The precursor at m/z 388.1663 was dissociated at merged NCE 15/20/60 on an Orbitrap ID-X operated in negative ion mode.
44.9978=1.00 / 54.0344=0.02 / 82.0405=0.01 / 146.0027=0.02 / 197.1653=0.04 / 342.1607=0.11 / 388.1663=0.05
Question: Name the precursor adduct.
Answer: [M+HCOO]-
Question: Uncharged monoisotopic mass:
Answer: 343.1678
Question: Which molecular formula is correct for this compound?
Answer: C14H25N5O3S
Question: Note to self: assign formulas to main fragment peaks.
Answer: 342.1607 C14H24N5O3S-, 197.1653 C11H21N2O-
Question: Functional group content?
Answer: amide, sulfonamide, piperidine
Question: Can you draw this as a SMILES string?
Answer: Cn1nncc1S(=O)(=O)N1CCCC(CNC(=O)C(C)(C)C)C1
